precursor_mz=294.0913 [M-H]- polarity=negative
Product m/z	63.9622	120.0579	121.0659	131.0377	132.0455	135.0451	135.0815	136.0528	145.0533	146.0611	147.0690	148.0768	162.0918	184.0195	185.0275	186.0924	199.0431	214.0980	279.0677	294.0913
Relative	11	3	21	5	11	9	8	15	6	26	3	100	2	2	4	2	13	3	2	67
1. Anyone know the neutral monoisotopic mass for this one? 295.0991
2. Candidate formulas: C11H19FNO5P (+0.3 ppm), C11H19F2N3S2 (-0.9 ppm), C13H17N3O3S (-1.6 ppm), C11H11F2N7O (-2.5 ppm); 17 CHNOPSFCl formulas within 5 ppm
3. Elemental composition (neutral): C13H17N3O3S
4. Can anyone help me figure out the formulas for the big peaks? 199.0431 C9H11O3S-; 185.0275 C8H9O3S-; 135.0815 C9H11O-; 121.0659 C8H9O-; 63.9622 O2S-
5. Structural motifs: methoxy; sulfonamide; benzene ring; pyrazole
6. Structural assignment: COc1cc(C)c(S(=O)(=O)Nc2cn[nH]c2C)cc1C
7. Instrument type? Orbitrap ID-X, MSn scans merged into one pseudo-MS2
8. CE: stepped or merged NCE 20/40/45/60
